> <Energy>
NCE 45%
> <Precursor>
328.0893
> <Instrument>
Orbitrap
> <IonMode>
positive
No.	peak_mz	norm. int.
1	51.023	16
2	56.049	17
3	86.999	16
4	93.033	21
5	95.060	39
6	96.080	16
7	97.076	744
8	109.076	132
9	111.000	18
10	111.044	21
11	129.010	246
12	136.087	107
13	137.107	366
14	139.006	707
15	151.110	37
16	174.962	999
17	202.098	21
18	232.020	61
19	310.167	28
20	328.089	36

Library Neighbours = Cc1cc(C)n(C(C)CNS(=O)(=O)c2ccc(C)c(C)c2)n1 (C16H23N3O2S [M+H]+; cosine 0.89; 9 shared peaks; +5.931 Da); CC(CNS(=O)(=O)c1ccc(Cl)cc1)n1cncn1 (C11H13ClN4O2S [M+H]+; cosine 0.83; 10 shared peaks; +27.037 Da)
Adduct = [M+H]+
Formula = C14H18ClN3O2S
Fragments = 232.020 C9H11ClNO2S+; 174.962 C6H4ClO2S+; 151.110 C8H13N3+; 137.107 C8H13N2+; 136.087 C7H10N3+; 109.076 C6H9N2+; 97.076 C5H9N2+; 95.060 C5H7N2+
Groups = sulfonamide, benzene ring, pyrazole, aryl chloride
Smiles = Cc1cc(C)n(CC(C)NS(=O)(=O)c2ccc(Cl)cc2)n1
